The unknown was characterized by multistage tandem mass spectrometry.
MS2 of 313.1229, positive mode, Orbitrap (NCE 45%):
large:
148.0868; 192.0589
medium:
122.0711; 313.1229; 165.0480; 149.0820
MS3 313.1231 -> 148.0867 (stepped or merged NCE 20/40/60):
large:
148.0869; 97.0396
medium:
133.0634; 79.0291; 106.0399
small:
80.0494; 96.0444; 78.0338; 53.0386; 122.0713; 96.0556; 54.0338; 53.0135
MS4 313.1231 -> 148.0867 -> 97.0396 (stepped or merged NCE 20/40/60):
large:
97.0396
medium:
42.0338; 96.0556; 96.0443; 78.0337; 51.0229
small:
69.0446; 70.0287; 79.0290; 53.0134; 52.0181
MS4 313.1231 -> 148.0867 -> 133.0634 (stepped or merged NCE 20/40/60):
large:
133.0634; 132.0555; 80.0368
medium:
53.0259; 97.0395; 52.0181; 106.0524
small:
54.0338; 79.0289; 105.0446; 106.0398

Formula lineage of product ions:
C15H17N6S+ -(C7H7N3S)-> C8H10N3+ -(CH3)-> C7H7N3+
Precursor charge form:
[M+H]+
Give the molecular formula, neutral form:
C15H16N6S
Proposed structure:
c1cnc(N2CCN(c3ncnc4c(C)csc34)CC2)nc1
